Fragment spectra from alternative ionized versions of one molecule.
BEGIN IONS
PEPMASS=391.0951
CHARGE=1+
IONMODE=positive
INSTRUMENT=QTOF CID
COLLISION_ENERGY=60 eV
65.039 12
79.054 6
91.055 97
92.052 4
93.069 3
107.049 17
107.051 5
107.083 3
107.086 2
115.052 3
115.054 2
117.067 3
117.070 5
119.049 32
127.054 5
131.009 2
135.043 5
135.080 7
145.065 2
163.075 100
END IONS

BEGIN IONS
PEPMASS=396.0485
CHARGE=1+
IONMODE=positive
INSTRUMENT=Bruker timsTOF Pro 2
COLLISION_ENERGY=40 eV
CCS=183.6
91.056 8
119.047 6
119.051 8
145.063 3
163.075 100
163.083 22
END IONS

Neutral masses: 373.0613 from 391.0951 as [M+NH4]+; 373.0593 from 396.0485 as [M+Na]+.
{"formula": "C16H14F3NO4S", "fragments": "from the [M+NH4]+ precursor, 163.075 C10H11O2+, 119.049 C8H7O+, 107.049 C7H7O+, 91.055 C7H7+, 65.039 C5H5+", "smiles": "CC(NS(=O)(=O)c1ccc(F)c(F)c1F)c1ccc2c(c1)OCCO2"}
